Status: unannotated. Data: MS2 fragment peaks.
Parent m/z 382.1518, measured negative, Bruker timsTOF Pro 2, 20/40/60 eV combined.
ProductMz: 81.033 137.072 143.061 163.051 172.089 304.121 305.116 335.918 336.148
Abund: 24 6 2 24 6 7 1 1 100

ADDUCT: [M+HCOO]-
NEUTRAL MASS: 337.1539
PRECURSOR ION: C19H20N5O4-
FRAGMENTS: 336.148 C18H18N5O2-, 304.121 C17H14N5O-, 172.089 C10H10N3-, 163.051 C8H7N2O2-, 137.072 C7H9N2O-
NEUTRAL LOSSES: CH2O2 (formic acid from the adduct) to 336.148
FORMULA: C18H19N5O2
RDBE: 12
GROUPS: methoxy, urea, benzene ring, pyridine, pyrazole
SMILES: c1cccc(Cn2cc(NC(=O)NCc3cccnc3OC)cn2)c1
NAME: 3-(1-benzyl-1H-pyrazol-4-yl)-1-[(2-methoxypyridin-3-yl)methyl]urea
